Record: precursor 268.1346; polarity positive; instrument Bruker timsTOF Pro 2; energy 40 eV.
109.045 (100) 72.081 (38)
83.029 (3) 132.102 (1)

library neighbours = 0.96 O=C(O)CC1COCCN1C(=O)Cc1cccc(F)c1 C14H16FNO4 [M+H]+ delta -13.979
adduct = [M+H]+
neutral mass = 267.1271
formula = C14H18FNO3
fragments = 109.045 C7H6F+, 72.081 C4H10N+
groups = ester; amide; methoxy; benzene ring; aryl fluoride
smiles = COC(=O)C(NC(=O)Cc1ccc(F)cc1)C(C)C
